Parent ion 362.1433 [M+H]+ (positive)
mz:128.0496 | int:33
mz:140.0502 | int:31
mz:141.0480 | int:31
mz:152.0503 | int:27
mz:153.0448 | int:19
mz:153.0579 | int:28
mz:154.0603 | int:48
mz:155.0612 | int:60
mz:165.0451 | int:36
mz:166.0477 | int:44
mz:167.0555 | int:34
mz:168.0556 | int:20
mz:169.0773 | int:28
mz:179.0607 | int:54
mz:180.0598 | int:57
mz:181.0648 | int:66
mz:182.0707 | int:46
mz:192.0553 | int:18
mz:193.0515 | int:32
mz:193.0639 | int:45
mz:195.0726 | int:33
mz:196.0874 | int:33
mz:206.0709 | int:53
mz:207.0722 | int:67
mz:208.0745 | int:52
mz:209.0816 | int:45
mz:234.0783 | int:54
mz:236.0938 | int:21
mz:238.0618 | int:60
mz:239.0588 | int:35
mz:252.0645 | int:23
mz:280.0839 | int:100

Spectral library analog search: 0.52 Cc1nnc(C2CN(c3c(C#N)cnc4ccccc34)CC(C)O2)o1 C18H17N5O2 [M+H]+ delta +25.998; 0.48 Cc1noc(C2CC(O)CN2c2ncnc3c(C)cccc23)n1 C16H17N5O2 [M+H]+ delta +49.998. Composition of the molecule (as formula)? C17H17F2N5O2. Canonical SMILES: CC(C)n1ncc2c(C(=O)O)cc(C=Cc3cn(C)nc3C(F)F)nc21. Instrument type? Bruker timsTOF Pro 2. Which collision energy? 60 eV. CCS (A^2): 187.4.
